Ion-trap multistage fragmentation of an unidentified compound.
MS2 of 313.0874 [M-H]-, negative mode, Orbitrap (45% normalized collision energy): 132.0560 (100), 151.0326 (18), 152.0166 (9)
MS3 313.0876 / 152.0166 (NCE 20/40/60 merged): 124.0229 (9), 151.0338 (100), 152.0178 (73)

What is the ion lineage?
C14H13N6OS-, minus C7H7N5 gives C7H6NOS-
Question: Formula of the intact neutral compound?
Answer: C14H14N6OS
Question: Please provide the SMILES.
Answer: c1cccc(CNC(=O)c2c(-n3cnnn3)sc(C)c2C)n1
